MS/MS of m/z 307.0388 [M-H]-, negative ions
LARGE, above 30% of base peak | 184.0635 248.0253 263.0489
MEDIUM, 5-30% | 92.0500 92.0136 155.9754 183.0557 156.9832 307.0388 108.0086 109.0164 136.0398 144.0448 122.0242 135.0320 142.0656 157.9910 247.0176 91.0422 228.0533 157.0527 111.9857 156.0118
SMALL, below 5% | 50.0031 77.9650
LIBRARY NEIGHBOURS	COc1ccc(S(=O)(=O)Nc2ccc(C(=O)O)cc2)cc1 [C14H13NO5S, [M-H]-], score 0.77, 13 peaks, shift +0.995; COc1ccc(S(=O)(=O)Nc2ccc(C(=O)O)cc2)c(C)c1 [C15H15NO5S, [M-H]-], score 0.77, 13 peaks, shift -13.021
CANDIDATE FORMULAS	C13H12N2O5S (-2.0 ppm), C7H15Cl2FN4O4 (+2.1 ppm), C13H18ClFOS2 (-3.5 ppm), C14H13O6P (+3.6 ppm); 39 CHNOPSFCl formulas within 5 ppm
FORMULA	C13H12N2O5S
FRAGMENTS	263.0489 C12H11N2O3S-; 248.0253 C11H8N2O3S-; 155.9754 C5H2NO3S-; 92.0500 C6H6N-; 92.0136 C5H2NO-
NEUTRAL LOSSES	CO2 (carbon dioxide) to 263.0489
SMILES	COc1ccc(S(=O)(=O)Nc2ccc(C(=O)O)cc2)cn1
INSTRUMENT	Orbitrap ID-X
COLLISION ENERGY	45% (normalized)
